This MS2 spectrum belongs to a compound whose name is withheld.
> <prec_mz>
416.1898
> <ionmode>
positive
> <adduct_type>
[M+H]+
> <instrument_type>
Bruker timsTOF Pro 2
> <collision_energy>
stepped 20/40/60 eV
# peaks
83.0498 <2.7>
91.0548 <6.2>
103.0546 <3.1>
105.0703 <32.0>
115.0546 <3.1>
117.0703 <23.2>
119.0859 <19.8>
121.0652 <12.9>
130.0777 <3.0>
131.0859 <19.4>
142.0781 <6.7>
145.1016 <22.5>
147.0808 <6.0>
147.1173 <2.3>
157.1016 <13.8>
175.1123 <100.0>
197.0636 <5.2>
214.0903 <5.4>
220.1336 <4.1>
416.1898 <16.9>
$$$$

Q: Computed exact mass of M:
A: 415.1817
Q: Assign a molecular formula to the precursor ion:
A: C23H30NO4S+
Q: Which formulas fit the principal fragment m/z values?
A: 175.1123 C12H15O+; 157.1016 C12H13+; 145.1016 C11H13+; 142.0781 C11H10+; 131.0859 C10H11+; 119.0859 C9H11+; 117.0703 C9H9+; 105.0703 C8H9+
Q: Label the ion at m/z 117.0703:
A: C9H9+
Q: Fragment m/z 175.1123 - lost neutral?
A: C11H15NO3S
Q: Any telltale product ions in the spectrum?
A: 91.0548 = benzyl/tropylium
Q: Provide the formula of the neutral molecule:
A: C23H29NO4S
Q: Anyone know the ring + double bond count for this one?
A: 10
Q: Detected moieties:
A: amide, benzene ring
Q: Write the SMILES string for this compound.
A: CCS(=O)(=O)c1ccc(C(C)NC(=O)C2(c3ccc(C)cc3)CCOCC2)cc1
